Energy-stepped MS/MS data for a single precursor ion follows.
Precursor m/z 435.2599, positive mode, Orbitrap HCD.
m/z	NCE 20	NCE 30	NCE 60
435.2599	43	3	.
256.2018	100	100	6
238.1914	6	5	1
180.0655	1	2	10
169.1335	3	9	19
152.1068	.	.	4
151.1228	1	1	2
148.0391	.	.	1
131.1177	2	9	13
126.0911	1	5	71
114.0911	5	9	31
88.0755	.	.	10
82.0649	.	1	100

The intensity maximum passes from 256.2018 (C13H26N3O2+) at low energy to 82.0649 (C5H8N+) at high energy.
1. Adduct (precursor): [M+H]+
2. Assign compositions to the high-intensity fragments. 256.2018 C13H26N3O2+, 180.0655 C9H10NO3+, 169.1335 C9H17N2O+, 131.1177 C6H15N2O+, 126.0911 C7H12NO+, 114.0911 C6H12NO+, 82.0649 C5H8N+
3. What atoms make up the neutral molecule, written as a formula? C22H34N4O5
4. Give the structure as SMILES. COC(=O)c1c(C)[nH]c(C(=O)N2CCC(CC(=O)NCCN3CCOCC3)CC2)c1C
